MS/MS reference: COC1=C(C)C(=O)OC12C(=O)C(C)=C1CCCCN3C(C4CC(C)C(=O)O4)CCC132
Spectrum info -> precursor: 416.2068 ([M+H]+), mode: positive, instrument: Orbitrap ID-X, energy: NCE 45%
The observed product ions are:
# Medium, 5-30%
99.0441, 175.1359, 190.1229, 242.1543, 270.1494, 272.1649, 273.1730, 274.1808
# Strong, above 30% of base peak
162.1279, 174.1280, 288.1600, 289.1679, 342.1702, 388.2121, 398.1964, 416.2070
